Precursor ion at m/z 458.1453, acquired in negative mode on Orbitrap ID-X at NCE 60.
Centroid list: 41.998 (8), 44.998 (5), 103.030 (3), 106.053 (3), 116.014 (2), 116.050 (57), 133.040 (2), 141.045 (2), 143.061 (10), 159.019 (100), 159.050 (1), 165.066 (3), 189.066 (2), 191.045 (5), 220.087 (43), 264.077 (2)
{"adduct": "[M+HCOO]-", "neutral_mass": "413.1488", "formula": "C23H19N5O3", "precursor_ion": "C24H20N5O5-", "diagnostic_ions": "41.998 = cyanate", "groups": "amide, methoxy, carbamate, benzene ring, pyridine, pyrazole", "smiles": "c1ccncc1-c1nn(-c2ccccc2)cc1C(=O)Nc1ccc(NC(=O)OC)cc1"}
